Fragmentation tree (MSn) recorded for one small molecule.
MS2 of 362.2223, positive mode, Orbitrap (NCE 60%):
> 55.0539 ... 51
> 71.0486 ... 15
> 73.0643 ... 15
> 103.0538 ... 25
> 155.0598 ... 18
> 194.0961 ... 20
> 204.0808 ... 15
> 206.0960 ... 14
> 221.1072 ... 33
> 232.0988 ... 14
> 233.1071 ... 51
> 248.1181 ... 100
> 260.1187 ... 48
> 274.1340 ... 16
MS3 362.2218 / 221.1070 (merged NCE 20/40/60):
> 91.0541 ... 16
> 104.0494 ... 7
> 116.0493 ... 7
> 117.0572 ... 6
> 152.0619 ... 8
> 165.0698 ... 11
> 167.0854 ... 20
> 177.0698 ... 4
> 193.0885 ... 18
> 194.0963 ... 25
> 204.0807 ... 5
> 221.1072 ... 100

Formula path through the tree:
C23H28N3O+, minus C8H15NO gives C15H13N2+
ADDUCT	[M+H]+
FORMULA	C23H27N3O
SMILES	C(O)CCCN(c1cnc(-c2ccccc2)c(-c2ccccc2)n1)C(C)C
